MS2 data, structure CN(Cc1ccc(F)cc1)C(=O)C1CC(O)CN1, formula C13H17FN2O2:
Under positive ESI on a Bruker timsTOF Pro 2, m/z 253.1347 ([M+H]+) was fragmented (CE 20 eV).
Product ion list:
| m/z | rel. int. |
|---|---|
| 86.061 | 100 |
| 140.088 | 58 |
| 253.136 | 52 |
| 109.046 | 49 |
| 194.099 | 37 |
| 68.051 | 3 |
